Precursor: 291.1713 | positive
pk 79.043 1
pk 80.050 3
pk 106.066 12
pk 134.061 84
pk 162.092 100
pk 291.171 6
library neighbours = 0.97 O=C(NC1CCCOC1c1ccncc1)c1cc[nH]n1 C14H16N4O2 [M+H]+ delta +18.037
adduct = [M+H]+
candidate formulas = C16H22N2O3 (+3.4 ppm), C14H24F2N2S (+4.1 ppm), C13H23F5O (-9.9 ppm); 16 CHNOPSFCl formulas within 10 ppm
formula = C16H22N2O3
smiles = O=C(NC1CCCOC1c1ccncc1)C1CCCOC1
instrument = Bruker timsTOF Pro 2
collision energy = stepped 20/40/60 eV
ccs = 166.3
